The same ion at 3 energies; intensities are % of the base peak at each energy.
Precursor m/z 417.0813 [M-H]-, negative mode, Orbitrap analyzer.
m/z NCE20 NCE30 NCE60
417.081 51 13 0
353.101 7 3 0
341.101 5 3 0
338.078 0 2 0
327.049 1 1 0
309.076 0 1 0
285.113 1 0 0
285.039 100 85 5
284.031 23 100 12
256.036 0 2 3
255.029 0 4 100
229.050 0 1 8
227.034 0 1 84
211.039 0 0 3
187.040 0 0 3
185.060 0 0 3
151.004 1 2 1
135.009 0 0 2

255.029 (C14H7O5-) becomes the base peak at high energy, while 285.039 (C15H9O6-) holds that role at low energy.
What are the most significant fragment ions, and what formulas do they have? 285.039 C15H9O6-; 284.031 C15H8O6-; 255.029 C14H7O5-
Molecular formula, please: C20H18O10
To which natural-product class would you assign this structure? Shikimates and Phenylpropanoids / Flavonoids
Structure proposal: O=c1c(OC2OC(CO)C(O)C2O)c(-c2ccc(O)cc2)oc2cc(O)cc(O)c12
Identify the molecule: Juglanin
What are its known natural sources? Rosa gallica, Polygonum aviculare, Phlebodium decumanum, among others
